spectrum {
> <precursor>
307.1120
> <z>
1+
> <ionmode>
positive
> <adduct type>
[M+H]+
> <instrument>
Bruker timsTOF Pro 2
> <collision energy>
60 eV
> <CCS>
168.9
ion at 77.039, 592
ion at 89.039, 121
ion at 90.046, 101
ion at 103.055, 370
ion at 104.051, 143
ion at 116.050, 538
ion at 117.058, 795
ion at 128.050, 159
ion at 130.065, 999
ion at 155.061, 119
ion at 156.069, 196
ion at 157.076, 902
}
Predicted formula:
C15H18N2O3S
Annotated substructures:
sulfone, benzene ring, pyrazole
Please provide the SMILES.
C1COC(CS(=O)(=O)Cc2ccn(-c3ccccc3)n2)C1
